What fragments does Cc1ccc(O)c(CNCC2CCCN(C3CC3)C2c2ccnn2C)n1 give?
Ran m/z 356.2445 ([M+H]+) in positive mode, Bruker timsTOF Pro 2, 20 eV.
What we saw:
122.0609 13
151.0872 100
166.1344 7
206.1658 9
218.1660 12
231.1252 2
235.1924 7
297.1714 3
299.1871 3
356.2453 34
